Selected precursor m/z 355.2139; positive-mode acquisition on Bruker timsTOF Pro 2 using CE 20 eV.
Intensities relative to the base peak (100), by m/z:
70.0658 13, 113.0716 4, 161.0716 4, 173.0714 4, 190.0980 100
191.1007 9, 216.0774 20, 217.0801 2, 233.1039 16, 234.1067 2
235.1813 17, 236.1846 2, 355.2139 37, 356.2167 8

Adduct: [M+H]+
Neutral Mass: 354.2056
Candidate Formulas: C17H27FN4O3 (-0.3 ppm), C20H26N4O2 (+3.0 ppm), C16H31FO7 (+3.5 ppm), C17H36ClO3P (-6.9 ppm), C13H23FN10O (+7.3 ppm); 38 CHNOPSFCl formulas within 10 ppm
Formula: C20H26N4O2
Fragments: 235.1813 C14H23N2O+, 216.0774 C11H10N3O2+, 190.0980 C10H12N3O+
Groups: nitrile; urea; pyridine; pyrrolidine
Smiles: N#Cc1ccc(OC2CCN(C(=O)NC3CCC4CCCC4C3)C2)nc1
